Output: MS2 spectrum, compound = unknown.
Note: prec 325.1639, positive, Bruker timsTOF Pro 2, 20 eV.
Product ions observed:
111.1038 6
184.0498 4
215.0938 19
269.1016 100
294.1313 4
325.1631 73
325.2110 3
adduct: [M+Na]+
formula: C16H22N4O2
smiles: c1(=O)n(CC(=O)Nc2ccc(C)cc2C)cnn1C(C)(C)C
